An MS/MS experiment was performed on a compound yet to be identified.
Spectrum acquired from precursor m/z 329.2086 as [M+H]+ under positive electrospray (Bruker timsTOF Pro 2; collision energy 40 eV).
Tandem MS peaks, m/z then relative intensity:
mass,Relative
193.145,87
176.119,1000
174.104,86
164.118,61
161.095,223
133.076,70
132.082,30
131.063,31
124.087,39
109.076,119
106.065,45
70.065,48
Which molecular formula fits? C17H24N6O
What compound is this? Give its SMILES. Cc1nn(C)cc1CC(=O)N1CCCC1c1ccc(N(C)C)nn1
